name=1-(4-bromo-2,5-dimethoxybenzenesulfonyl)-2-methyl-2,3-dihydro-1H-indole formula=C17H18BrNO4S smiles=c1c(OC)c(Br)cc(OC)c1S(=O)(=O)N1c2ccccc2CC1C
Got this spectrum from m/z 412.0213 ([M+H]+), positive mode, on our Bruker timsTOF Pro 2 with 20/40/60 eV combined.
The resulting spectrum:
91.054 (2, C7H7+), 118.066 (100, C8H8N+), 132.081 (7, C9H10N+), 133.089 (99, C9H11N+), 148.077 (2)
